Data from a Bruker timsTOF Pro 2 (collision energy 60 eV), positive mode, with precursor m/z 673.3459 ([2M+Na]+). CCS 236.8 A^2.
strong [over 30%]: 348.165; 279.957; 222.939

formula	C19H23N3O2
